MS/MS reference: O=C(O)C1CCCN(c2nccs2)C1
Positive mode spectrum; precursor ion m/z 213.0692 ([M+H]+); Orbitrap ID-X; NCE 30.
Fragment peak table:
42.0339;26 (C2H4N+), 67.0541;27 (C5H7+), 94.0651;153 (C6H8N+), 102.0008;160, 113.0169;25 (C4H5N2S+), 139.0325;28 (C6H7N2S+), 167.0639;183 (C8H11N2S+), 177.0483;70 (C9H9N2S+)
195.0587;999 (C9H11N2OS+), 213.0693;410 (C9H13N2O2S+)
